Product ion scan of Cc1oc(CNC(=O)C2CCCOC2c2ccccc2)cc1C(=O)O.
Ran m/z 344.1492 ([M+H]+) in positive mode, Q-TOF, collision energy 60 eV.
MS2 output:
> 65.039 0.04
> 77.038 0.03
> 79.018 0.20
> 79.055 0.02
> 91.054 0.25
> 93.034 0.19
> 105.070 0.13
> 115.054 0.10
> 117.070 0.16
> 121.029 1.00
> 128.062 0.05
> 130.076 0.02
> 131.085 0.02
> 133.102 0.29
> 139.039 0.38
> 145.065 0.03
